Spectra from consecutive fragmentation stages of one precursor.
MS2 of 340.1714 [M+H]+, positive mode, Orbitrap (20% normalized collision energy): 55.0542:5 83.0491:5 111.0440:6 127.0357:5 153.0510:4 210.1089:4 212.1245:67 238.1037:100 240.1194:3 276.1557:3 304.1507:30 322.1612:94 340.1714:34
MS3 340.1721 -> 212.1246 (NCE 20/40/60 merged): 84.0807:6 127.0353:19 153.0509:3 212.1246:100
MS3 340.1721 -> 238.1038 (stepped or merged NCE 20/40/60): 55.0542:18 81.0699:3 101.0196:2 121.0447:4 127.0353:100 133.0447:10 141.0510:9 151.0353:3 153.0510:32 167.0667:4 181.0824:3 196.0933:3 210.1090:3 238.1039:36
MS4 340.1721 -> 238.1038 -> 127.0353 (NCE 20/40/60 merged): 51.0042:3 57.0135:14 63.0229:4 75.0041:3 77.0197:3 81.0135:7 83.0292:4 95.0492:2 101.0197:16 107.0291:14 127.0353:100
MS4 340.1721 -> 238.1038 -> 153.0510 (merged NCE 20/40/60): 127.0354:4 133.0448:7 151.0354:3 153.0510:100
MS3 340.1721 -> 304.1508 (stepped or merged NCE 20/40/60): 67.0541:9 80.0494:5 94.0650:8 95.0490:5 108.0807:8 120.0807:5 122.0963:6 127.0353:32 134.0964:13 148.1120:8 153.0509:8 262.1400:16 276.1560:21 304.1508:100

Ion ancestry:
C18H24F2NO3+ -(C6H8O3)-> C12H16F2N+
C18H24F2NO3+ -(C5H10O2)-> C13H14F2NO+ -(C6H9NO)-> C7H5F2+
C18H24F2NO3+ -(C5H10O2)-> C13H14F2NO+ -(C4H7NO)-> C9H7F2+
C18H24F2NO3+ -(H4O2)-> C18H20F2NO+
MolecularFormula: C18H23F2NO3. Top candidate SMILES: O=C(C(O)C1(O)CCC1)N1CCC(Cc2cc(F)ccc2F)CC1.
